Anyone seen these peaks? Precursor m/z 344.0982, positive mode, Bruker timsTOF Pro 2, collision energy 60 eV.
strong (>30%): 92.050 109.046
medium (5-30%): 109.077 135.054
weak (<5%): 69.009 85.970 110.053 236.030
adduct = [M+H]+
formula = C16H14FN5OS
fragments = 135.054 C7H7N2O+, 110.053 C7H7F+, 109.046 C7H6F+
diagnostic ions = 109.046 = fluorobenzyl
groups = urea; benzene ring; pyridine; aryl fluoride
smiles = N(Cc1ccccn1)C(=O)Nc1nnc(Cc2cccc(F)c2)s1
name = 3-{5-[(3-fluorophenyl)methyl]-1,3,4-thiadiazol-2-yl}-1-[(pyridin-2-yl)methyl]urea
